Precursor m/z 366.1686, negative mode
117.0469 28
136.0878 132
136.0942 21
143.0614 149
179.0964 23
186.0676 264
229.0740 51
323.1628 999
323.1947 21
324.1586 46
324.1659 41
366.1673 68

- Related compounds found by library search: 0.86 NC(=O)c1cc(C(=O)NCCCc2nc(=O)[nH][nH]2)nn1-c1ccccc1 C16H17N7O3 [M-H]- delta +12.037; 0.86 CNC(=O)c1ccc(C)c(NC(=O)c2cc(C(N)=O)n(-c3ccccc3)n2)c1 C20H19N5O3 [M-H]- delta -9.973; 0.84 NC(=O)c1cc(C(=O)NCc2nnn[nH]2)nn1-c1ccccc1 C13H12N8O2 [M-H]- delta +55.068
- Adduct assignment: [M-H]-
- Which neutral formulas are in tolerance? C20H24F3NO2 (-0.1 ppm), C18H21N7O2 (+0.6 ppm), C18H29N3OS2 (+1.8 ppm), C23H26FNS (-3.1 ppm), C16H20F3N7 (+7.2 ppm); 56 CHNOPSFCl formulas within 10 ppm
- Molecular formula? C18H21N7O2
- Identify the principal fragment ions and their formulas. 323.1628 C17H19N6O-, 229.0740 C11H9N4O2-, 186.0676 C10H8N3O-, 143.0614 C9H7N2-, 136.0878 C7H10N3-
- List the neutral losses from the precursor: CHNO (isocyanic acid) to 323.1628
- Anyone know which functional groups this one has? amide, benzene ring, pyrazole
- Proposed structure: Cc1nnc(C(NC(=O)c2cc(C(N)=O)n(-c3ccccc3)n2)C(C)C)[nH]1
- Instrument: Bruker timsTOF Pro 2
- Collision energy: 20/40/60 eV combined
- Collision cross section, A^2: 205.1
